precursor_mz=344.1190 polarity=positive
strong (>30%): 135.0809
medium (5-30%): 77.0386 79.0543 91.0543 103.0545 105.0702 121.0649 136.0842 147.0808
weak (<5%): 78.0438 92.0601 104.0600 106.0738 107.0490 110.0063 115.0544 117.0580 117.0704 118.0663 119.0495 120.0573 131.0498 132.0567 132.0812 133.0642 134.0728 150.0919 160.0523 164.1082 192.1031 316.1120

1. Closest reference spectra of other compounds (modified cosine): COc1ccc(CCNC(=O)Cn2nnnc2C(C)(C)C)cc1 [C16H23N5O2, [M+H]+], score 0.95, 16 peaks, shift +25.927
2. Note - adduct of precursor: [M+H]+
3. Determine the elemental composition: C16H17N5O2S
4. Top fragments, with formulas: 135.0809 C9H11O+; 105.0702 C8H9+; 103.0545 C8H7+
5. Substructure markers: 121.0649 = methoxybenzyl, 91.0543 = benzyl/tropylium, 77.0386 = phenyl
6. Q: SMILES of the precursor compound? COc1ccc(CCNC(=O)Cn2nnc(-c3cccs3)n2)cc1
7. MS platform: Bruker timsTOF Pro 2
8. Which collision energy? 20/40/60 eV combined
9. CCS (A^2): 172.9
